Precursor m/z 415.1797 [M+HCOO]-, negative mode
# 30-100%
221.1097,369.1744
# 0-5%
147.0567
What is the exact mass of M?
370.1805
Which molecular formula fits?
C20H23FN4O2
Product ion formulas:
369.1744 C20H22FN4O2-; 221.1097 C12H14FN2O-; 147.0567 C8H7N2O-
Characteristic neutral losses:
CH2O2 (formic acid from the adduct) to 369.1744
Substructures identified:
amide; urea; benzene ring; pyridine; piperazine; aryl fluoride
Structure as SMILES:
Cc1ccc(C(=O)N2CCN(C(=O)NCc3ccncc3C)CC2)cc1F
Instrument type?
Bruker timsTOF Pro 2
Which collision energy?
20 eV
Collision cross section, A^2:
276.1
